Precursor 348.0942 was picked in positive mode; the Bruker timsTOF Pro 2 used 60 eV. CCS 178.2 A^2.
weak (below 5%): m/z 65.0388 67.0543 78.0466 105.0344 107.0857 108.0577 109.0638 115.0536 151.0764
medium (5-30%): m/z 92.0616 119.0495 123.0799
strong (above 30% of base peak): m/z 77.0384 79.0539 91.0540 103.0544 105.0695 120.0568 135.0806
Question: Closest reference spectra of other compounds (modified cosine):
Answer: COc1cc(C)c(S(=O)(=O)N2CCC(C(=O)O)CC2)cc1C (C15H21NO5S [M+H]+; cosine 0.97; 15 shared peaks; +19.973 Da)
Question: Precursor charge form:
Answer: [M+H]+
Question: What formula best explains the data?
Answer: C14H21NO5S2
Question: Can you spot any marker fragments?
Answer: 77.0384 = phenyl
Question: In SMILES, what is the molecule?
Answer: COc1cc(C)c(S(=O)(=O)NCC2(S(C)(=O)=O)CC2)cc1C
